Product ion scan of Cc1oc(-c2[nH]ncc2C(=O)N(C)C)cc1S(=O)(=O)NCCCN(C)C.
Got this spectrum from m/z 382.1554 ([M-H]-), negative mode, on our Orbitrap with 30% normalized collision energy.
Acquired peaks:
ABUNDANT, > 30 %	165.0691; 216.0764
LESS ABUNDANT, 5–30 %	64.9696; 172.0267; 218.0921; 276.1812; 318.1920; 382.1536
